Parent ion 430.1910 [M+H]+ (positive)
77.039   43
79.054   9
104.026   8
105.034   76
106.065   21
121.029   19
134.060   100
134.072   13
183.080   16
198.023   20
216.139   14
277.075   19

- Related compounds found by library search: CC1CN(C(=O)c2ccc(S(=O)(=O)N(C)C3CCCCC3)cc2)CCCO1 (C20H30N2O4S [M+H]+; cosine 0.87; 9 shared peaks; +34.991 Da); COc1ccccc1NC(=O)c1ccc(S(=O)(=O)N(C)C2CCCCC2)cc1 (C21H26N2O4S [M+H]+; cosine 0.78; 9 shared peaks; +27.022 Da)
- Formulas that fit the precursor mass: C21H27N5O3S (+0.6 ppm), C13H26ClF6N7 (-1.2 ppm), C12H28ClN9O6 (-3.2 ppm), C21H24FN5O4 (+5.8 ppm), C11H28F4N7O4P (-9.2 ppm); 134 CHNOPSFCl formulas within 10 ppm
- Give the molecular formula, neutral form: C21H27N5O3S
- MS2 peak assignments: 198.023 C8H8NO3S+, 105.034 C7H5O+, 77.039 C6H5+
- Diagnostic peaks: 105.034 = benzoyl, 77.039 = phenyl
- What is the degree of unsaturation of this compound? 11
- Structure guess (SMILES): Cc1cc(NC(=O)c2ccc(S(=O)(=O)N(C)C3CCCCC3)cc2)n(CCC#N)n1
- Instrument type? Bruker timsTOF Pro 2
- Which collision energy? 60 eV
- CCS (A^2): 218.6
